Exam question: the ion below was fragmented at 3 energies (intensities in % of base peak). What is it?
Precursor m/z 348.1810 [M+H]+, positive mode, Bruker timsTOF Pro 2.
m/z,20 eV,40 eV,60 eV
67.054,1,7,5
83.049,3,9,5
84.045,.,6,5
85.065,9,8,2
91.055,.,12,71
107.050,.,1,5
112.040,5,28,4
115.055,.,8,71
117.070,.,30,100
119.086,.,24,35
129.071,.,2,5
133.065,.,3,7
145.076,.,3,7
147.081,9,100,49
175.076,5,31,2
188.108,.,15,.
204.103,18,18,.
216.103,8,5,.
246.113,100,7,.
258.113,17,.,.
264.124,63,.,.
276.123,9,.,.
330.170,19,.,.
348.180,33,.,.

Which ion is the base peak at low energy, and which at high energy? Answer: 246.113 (C14H16NO3+) and 117.070 (C9H9+), respectively.
- Fragment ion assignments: 330.170 C19H24NO4+; 264.124 C14H18NO4+; 258.113 C15H16NO3+; 246.113 C14H16NO3+; 204.103 C12H14NO2+; 188.108 C12H14NO+; 175.076 C11H11O2+; 147.081 C10H11O+
- Write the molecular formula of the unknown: C19H25NO5
- Identify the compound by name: 3-[2-(2,3-dihydro-1H-inden-5-yloxy)-N-(oxan-4-yl)acetamido]propanoic acid
- Structure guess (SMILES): O=C(O)CCN(C(=O)COc1ccc2c(c1)CCC2)C1CCOCC1
